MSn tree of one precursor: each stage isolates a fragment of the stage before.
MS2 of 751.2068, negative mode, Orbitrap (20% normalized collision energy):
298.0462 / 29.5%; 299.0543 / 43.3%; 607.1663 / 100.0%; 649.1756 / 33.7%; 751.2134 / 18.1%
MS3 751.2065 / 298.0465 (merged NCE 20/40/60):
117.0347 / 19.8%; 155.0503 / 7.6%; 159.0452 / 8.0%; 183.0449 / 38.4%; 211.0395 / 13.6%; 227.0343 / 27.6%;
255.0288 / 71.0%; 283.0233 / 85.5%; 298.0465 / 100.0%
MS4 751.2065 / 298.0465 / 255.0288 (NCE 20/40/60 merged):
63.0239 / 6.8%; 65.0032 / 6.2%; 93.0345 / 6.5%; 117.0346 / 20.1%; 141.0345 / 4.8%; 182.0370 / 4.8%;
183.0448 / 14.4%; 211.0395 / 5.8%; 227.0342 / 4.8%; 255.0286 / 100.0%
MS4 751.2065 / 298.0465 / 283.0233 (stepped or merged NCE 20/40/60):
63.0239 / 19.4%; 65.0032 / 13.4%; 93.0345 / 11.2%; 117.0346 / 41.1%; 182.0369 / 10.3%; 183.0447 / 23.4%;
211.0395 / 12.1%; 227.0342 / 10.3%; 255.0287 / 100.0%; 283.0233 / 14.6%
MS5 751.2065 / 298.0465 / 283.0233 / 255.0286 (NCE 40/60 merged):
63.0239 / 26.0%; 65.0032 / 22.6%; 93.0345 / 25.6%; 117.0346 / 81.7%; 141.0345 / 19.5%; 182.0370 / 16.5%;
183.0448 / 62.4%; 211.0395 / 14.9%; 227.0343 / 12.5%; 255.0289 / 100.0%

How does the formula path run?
C34H39O19-, minus C18H29O13 gives C16H10O6-, minus C2H3O gives C14H7O5-
C34H39O19-, minus C18H29O13 gives C16H10O6-, minus CH3 gives C15H7O6-, minus CO gives C14H7O5-
State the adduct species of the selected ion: [M-H]-
Write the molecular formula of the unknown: C34H40O19
Which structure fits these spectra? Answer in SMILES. COc1cc(O)c2c(=O)c(OC3OC(COC(=O)CC(C)(O)CC(=O)O)C(OC4OC(C)C(O)C(O)C4O)C(O)C3O)c(-c3ccc(O)cc3)oc2c1
